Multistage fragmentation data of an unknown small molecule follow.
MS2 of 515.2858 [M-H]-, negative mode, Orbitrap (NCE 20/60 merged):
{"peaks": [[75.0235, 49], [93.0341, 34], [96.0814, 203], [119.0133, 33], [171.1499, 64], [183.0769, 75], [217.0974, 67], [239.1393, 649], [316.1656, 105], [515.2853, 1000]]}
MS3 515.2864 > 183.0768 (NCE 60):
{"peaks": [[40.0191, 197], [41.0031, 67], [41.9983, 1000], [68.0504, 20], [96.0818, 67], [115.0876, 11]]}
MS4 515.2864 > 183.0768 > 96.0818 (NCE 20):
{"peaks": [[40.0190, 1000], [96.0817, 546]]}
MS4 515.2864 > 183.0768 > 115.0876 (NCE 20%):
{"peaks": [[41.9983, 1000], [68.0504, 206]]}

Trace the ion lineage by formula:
C27H39N4O6- -(C19H28N2O3)-> C8H11N2O3- -(C2HNO3)-> C6H10N-
C27H39N4O6- -(C19H28N2O3)-> C8H11N2O3- -(C3O2)-> C5H11N2O-
{"formula": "C27H40N4O6", "name": "DiBAC4(3)", "smiles": "CCCCN1C(=O)C(=CC=CC2C(=O)N(CCCC)C(=O)N(CCCC)C2=O)C(=O)N(CCCC)C1=O"}
